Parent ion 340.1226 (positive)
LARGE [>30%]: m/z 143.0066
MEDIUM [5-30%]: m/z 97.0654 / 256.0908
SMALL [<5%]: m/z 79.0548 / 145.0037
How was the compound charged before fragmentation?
[M+H]+
Molecule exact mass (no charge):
339.1150
Formula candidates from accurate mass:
C16H19ClFN3O2 (+1.0 ppm), C9H19ClFN9S (-1.0 ppm), C15H24Cl2FNO2 (-4.4 ppm); 61 CHNOPSFCl formulas within 10 ppm
Top-ranked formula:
C16H19ClFN3O2
m/z 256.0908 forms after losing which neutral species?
C3H4N2O
Candidate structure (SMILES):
n1c(C)noc1C(NCc1cccc(Cl)c1F)C1CCOCC1
MS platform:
Bruker timsTOF Pro 2
Which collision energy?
40 eV
Collision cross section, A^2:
173.3
